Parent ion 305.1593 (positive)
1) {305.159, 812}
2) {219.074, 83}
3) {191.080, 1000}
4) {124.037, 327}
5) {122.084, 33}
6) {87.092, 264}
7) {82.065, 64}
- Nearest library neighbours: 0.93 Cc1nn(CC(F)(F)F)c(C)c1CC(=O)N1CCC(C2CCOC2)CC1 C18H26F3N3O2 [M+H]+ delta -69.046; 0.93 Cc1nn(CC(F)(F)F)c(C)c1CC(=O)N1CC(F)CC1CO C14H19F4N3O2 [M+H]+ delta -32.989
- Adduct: [M+H]+
- Proposed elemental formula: C13H19F3N4O
- Precursor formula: C13H20F3N4O+
- Peak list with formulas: 219.074 C9H10F3N2O+, 191.080 C8H10F3N2+, 122.084 C7H10N2+, 87.092 C4H11N2+, 82.065 C5H8N+
- Contained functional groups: amide; secondary amine; piperazine; pyrazole; trifluoromethyl
- SMILES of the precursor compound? Cc1nn(CC(F)(F)F)c(C)c1CC(=O)N1CCNCC1
- Proposed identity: 2-[3,5-dimethyl-1-(2,2,2-trifluoroethyl)-1H-pyrazol-4-yl]-1-(piperazin-1-yl)ethan-1-one
- Instrument: Bruker timsTOF Pro 2
- Energy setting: 20/40/60 eV combined
- Collision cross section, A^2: 169.4
